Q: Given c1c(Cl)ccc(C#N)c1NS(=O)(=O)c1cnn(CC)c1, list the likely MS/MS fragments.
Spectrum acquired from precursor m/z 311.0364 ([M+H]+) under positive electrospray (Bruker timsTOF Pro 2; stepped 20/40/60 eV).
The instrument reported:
<productMz>311.0367 159.0228 152.0132 151.0061 130.9911 123.9952 116.0371 97.0761 96.0685 81.0445 69.0449 68.0368</productMz>
<int>77.3 100.0 11.5 18.2 10.6 13.4 11.6 58.4 58.8 12.7 12.5 11.3</int>
<ion>"C12H12ClN4O2S+" "C5H7N2O2S+" "" "C7H4ClN2+" "C3H3N2O2S+" "C6H3ClN+" "C7H4N2+" "C5H9N2+" "C5H8N2+" "C4H5N2+" "C3H5N2+" "C3H4N2+"</ion>
Collision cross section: 167.7
